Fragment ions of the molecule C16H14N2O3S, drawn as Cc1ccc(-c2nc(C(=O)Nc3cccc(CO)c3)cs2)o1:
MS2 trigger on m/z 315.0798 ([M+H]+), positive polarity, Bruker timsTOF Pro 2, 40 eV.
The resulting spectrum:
89.040:3[C7H5+] 106.066:12[C7H8N+] 120.045:100[C7H6NO+] 162.038:8 164.017:23[C8H6NOS+] 192.012:55[C9H6NO2S+] 254.054:3[C14H10N2OS+] 297.070:7[C16H13N2O2S+]
CCS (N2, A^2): 175.6
